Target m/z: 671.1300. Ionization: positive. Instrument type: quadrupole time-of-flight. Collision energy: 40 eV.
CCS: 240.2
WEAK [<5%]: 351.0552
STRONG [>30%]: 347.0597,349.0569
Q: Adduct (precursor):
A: [2M+Na]+
Q: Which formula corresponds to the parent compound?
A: C15H17ClN2O2S
